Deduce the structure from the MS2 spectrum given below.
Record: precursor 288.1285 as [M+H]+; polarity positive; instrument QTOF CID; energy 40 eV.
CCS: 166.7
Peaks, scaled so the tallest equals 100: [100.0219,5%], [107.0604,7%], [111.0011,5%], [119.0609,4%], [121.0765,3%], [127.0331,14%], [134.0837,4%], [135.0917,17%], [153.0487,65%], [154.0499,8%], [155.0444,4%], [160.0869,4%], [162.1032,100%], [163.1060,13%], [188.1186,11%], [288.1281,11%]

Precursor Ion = C14H18N5S+
Fragments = 162.1032 C9H12N3+; 153.0487 C7H9N2S+; 127.0331 C5H7N2S+
Formula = C14H17N5S
Rdbe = 9
Groups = aniline nitrogen; piperazine; thiazole; pyrimidine
Smiles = c1csc(N2CCN(c3ncnc4c3CCC4)CC2)n1
